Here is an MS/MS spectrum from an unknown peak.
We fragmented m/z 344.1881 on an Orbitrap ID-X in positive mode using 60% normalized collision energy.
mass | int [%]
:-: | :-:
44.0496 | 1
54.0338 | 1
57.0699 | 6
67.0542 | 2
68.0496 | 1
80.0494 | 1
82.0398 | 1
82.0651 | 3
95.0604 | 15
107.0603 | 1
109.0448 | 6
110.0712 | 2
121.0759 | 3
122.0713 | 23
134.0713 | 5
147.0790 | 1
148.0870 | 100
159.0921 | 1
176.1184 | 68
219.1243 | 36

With [M+H]+ as the ion type, we get M = 344.1881 - 1.0073 = 343.1808.
19 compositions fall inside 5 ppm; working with C18H22FN5O (0.0 ppm; RDBE 10).
Key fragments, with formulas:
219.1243 C11H15N4O+, loss of C7H8FN
176.1184 C10H14N3+, loss of C8H9FN2O
148.0870 C8H10N3+, loss of C10H13FN2O
134.0713 C7H8N3+, loss of C11H15FN2O
122.0713 C6H8N3+, loss of C12H15FN2O
109.0448 C7H6F+, loss of C11H17N5O; fluorobenzyl
95.0604 C5H7N2+, loss of C13H16FN3O
57.0699 C4H9+, loss of C14H14FN5O; butyl cation
Matched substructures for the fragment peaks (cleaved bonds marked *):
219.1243 *C(=O)NC1CCCN(c2ccc(C)nn2)C1
176.1184 *C1CCCN(c2ccc(C)nn2)C1
109.0448 *Cc1cccc(F)c1
95.0604 *c1ccc(C)nn1
The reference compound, Cc1ccc(N2CCCC(NC(=O)NCc3cccc(F)c3)C2)nn1, has the formula C18H22FN5O.
